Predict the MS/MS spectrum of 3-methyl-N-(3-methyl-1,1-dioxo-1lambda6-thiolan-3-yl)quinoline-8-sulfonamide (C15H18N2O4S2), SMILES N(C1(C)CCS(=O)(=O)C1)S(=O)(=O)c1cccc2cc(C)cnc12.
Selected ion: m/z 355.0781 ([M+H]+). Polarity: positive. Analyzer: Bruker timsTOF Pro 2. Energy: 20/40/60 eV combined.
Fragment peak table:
over 30%:
115.054, 142.065 [C10H8N+], 206.027 [C10H8NO2S+], 355.079 [C15H19N2O4S2+]
5 to 30%:
223.054 [C10H11N2O2S+]
up to 5%:
140.050 [C10H6N+], 141.057, 188.040, 208.025
CCS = 173.9
